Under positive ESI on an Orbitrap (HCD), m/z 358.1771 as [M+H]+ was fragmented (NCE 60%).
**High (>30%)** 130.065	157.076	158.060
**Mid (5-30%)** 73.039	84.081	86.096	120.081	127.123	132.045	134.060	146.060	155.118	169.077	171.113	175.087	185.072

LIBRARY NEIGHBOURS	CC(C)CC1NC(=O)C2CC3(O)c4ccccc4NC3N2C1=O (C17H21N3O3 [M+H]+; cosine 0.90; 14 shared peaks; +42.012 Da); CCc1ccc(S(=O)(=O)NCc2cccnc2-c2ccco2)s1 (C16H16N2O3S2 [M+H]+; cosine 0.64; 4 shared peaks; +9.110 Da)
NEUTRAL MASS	357.1689
CANDIDATE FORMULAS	C17H28NO5P (-1.9 ppm), C19H23N3O4 (+2.7 ppm), C10H28N7O3PS (-3.8 ppm), C17H20FN7O (-4.2 ppm), C16H27ClF3NO2 (+4.4 ppm); 27 CHNOPSFCl formulas within 5 ppm
FORMULA	C19H23N3O4
PRECURSOR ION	C19H24N3O4+
DIAGNOSTIC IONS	86.096 = leucine/isoleucine immonium
RDBE	10
CLASS	Indoles and derivatives / Pyrroloindoles
NAME	Protubonine A
SMILES	N1(C(C)=O)c2ccccc2C2(O)CC3C(=O)NC(CC(C)C)C(=O)N3C12
